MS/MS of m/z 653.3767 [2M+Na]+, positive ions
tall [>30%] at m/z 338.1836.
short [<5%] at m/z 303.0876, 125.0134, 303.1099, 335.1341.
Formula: C18H25N3O2
Smiles: Cc1ccccc1C(=O)N1CCN2C(=O)N(CC(C)C)CC2C1
Name: 7-(2-methylbenzoyl)-2-(2-methylpropyl)-octahydroimidazo[1,5-a]pyrazin-3-one
Instrument: Bruker timsTOF Pro 2
Collision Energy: 20/40/60 eV combined
